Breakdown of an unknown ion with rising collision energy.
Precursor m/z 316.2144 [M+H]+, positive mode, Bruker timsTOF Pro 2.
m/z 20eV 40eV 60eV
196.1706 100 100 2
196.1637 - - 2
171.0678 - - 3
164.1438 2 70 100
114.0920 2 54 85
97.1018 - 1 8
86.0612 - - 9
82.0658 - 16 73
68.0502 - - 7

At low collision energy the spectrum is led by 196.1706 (C12H22NO+); at high energy, 164.1438 (C11H18N+) takes over.
Question: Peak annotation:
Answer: 196.1706 C12H22NO+, 164.1438 C11H18N+, 114.0920 C6H12NO+, 82.0658 C5H8N+
Question: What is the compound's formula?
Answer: C17H25N5O
Question: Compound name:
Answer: (2S,4R)-1-(2-cyclopentylethyl)-4-methoxy-2-{[1,2,4]triazolo[4,3-a]pyrazin-3-yl}pyrrolidine
Question: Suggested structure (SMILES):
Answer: C1C(OC)CC(c2nnc3cnccn23)N1CCC1CCCC1
